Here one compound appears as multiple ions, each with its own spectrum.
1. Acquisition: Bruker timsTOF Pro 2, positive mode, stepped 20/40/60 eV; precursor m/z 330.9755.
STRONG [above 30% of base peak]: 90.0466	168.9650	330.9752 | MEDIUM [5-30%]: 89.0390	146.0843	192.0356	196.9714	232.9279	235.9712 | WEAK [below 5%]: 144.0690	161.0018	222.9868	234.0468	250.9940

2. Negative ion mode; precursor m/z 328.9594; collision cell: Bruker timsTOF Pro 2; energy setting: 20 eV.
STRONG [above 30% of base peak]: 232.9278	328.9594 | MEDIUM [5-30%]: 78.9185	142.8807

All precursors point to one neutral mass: 329.9682 from 330.9755 as [M+H]+, 329.9667 from 328.9594 as [M-H]-.
Q: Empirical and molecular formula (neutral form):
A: C11H11BrN2O3S
Q: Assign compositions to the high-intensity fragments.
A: from the [M-H]- precursor, 232.9278 C7H6BrO2S-, 78.9185 Br-
Q: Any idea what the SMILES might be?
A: Cc1ccc(Br)c(S(=O)(=O)Nc2cc(C)on2)c1
